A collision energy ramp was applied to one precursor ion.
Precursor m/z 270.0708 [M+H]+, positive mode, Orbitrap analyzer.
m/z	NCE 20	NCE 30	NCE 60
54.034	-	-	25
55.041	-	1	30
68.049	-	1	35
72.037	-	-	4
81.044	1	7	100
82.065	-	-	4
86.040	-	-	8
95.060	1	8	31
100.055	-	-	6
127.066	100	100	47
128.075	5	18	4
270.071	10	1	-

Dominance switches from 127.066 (C6H8FN2+) to 81.044 (C4H5N2+) across the collision energy range.
Fragments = 128.075 C6H9FN2+, 127.066 C6H8FN2+, 95.060 C5H7N2+, 81.044 C4H5N2+
Formula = C11H12FN3O2S
Smiles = O=S(=O)(Cc1cnn(CCF)c1)c1ccccn1
